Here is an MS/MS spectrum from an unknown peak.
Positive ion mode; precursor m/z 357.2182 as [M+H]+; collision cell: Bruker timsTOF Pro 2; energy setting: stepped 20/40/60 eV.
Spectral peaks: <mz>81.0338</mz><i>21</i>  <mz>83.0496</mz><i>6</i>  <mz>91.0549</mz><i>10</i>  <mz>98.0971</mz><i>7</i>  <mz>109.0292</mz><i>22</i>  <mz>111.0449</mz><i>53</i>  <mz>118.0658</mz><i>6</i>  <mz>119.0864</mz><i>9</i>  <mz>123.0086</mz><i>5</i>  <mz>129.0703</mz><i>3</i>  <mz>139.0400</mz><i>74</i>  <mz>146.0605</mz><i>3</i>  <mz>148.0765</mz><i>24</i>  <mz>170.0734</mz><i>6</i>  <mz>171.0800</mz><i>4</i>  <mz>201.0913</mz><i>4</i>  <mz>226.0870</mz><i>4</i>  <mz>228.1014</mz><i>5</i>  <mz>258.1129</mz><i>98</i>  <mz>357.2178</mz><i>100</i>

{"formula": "C21H28N2O3", "smiles": "c1(CNC(=O)c2ccc(COC)o2)ccc(CN2CCCCC2C)cc1"}
